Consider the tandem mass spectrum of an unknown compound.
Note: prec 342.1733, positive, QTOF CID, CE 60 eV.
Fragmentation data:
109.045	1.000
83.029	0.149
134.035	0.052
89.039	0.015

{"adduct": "[M+H]+", "neutral_mass": "341.1652", "fragments": "134.035 C6H4N3O+; 109.045 C7H6F+", "diagnostic_ions": "109.045 = fluorobenzyl", "formula": "C18H20FN5O", "smiles": "Cn1ncc(C(=O)N2CCCN(Cc3ccc(F)cc3)CC2)c1C#N"}
